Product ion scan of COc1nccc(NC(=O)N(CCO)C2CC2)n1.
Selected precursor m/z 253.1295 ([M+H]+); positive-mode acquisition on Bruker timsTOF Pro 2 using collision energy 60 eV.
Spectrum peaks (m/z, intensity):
[109.040,1000][C5H5N2O+]  [126.067,350][C5H8N3O+]
[95.024,346][C4H3N2O+]  [94.041,259][C4H4N3+]
[82.030,128][C4H4NO+]  [108.056,124][C5H6N3+]
[81.045,107][C4H5N2+]  [67.030,100][C3H3N2+]
Ion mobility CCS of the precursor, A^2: 156.4
